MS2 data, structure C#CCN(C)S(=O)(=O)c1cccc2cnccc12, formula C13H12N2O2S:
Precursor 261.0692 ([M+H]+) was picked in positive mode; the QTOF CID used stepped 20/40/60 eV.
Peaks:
Dominant, above 30% of base peak: 129.0579 [C9H7N+], 261.0697 [C13H13N2O2S+]
Intermediate, 5-30%: 146.0606, 235.0542 [C11H11N2O2S+], 102.0468, 194.0275 [C9H8NO2S+], 128.0500 [C9H6N+]
Minor, below 5%: 157.0767, 118.0652, 145.0526, 117.0577, 103.0423
Ion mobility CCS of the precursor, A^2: 156.2
